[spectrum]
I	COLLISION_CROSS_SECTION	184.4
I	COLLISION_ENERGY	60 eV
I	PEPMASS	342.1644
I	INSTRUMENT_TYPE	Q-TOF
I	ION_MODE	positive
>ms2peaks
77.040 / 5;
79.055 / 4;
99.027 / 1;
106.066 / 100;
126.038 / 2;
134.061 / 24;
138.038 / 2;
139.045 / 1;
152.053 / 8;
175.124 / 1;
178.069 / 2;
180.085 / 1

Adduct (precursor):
[M+H]+
What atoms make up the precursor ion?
C19H24N3OS+
Based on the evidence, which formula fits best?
C19H23N3OS
Candidate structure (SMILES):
c1cc(CN2CCCC(c3nc4c(s3)CCC4)C2)ccc1C(N)=O
What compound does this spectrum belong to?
4-[(3-{4H,5H,6H-cyclopenta[d][1,3]thiazol-2-yl}piperidin-1-yl)methyl]benzamide
